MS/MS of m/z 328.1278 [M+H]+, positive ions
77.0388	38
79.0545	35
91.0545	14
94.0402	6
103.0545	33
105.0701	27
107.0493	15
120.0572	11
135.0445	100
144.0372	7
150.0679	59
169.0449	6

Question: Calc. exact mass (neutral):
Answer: 327.1195
Question: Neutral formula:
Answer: C15H16F3N3O2
Question: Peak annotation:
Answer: 135.0445 C8H7O2+; 79.0545 C6H7+; 77.0388 C6H5+
Question: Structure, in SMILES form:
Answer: COc1ccc(OC)c(C(C)Nc2nccc(C(F)(F)F)n2)c1
Question: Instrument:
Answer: Bruker timsTOF Pro 2
Question: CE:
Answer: 60 eV
Question: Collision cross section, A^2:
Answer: 172.5
